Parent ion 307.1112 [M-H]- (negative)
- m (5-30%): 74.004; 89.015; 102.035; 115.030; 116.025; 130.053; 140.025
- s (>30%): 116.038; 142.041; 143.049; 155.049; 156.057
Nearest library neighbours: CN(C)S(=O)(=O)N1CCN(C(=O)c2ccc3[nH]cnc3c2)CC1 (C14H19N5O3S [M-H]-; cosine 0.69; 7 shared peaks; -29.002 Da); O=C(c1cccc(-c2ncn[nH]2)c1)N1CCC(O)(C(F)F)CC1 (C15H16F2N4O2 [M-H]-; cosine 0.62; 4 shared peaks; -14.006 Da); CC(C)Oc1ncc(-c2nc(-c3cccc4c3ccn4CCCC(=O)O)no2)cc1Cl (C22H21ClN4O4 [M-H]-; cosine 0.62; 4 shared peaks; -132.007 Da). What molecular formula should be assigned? C16H13FN6. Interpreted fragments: 142.041 C8H4N3-, 140.025 C8H2N3-, 102.035 C7H4N-. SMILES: c1c(C#N)cccc1CNc1ccc(F)c(-n2nnnc2C)c1. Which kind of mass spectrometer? Bruker timsTOF Pro 2. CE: 60 eV. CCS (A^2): 174.9.
